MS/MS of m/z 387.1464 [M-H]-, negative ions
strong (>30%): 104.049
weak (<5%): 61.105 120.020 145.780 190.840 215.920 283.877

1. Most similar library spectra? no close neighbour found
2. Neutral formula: C22H20N4O3
3. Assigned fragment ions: 104.049 C7H6N-
4. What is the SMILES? Cn1c(=O)oc2c(C(=O)Nc3cc(CC4CC4)nn3-c3ccccc3)cccc21
5. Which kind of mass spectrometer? Bruker timsTOF Pro 2
6. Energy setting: 60 eV
7. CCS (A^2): 274.6
